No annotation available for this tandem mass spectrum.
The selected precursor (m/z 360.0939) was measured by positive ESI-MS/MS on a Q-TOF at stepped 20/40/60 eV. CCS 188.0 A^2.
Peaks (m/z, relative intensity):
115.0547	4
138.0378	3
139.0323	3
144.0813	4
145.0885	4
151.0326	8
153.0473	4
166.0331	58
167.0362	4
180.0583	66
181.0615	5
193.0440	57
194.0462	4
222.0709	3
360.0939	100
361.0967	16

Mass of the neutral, [M+H]+ basis: 360.0939 - 1.0073 = 359.0866 Da
Taking C18H18ClN3OS from the 106 candidates at 10 ppm (+2.0 ppm error, RDBE 11).
Diagnostic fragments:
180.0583 C8H10N3S+, loss of C10H9ClO
153.0473 C9H10Cl+, loss of C9H9N3OS
151.0326 C7H7N2S+, loss of C11H12ClNO
145.0885 C10H11N+, loss of C8H8ClN2OS
144.0813 C10H10N+, loss of C8H9ClN2OS
115.0547 C9H7+, loss of C9H12ClN3OS
Here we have 2-[(6-chloro-1,2,3,4-tetrahydroisoquinolin-2-yl)methyl]-5,6-dimethyl-3H,4H-thieno[2,3-d]pyrimidin-4-one, C18H18ClN3OS, whose SMILES is Cc1sc2nc(CN3CCc4cc(Cl)ccc4C3)[nH]c(=O)c2c1C.
